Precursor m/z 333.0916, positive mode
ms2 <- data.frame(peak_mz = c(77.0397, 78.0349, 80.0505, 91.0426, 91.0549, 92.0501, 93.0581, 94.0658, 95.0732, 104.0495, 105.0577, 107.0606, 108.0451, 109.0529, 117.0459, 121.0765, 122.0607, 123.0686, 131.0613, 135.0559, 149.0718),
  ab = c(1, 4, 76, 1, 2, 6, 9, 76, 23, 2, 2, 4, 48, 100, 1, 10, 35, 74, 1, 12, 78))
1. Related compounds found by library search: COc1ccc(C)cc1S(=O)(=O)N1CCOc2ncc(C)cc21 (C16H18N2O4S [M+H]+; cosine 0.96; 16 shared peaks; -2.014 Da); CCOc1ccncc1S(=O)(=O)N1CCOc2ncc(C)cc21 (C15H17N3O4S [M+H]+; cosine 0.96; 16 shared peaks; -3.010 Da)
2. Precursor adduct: [M+H]+
3. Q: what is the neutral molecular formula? C16H16N2O4S
4. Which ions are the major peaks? 149.0718 C8H9N2O+, 123.0686 C7H9NO+, 122.0607 C7H8NO+, 109.0529 C6H7NO+, 108.0451 C6H6NO+, 95.0732 C6H9N+, 94.0658 C6H8N+, 80.0505 C5H6N+
5. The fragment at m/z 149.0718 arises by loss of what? C8H8O3S
6. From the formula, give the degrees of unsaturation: 10
7. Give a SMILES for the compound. Cc1cnc2c(c1)N(S(=O)(=O)c1cccc3c1OCC3)CCO2
8. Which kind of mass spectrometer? Bruker timsTOF Pro 2
9. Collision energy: 60 eV
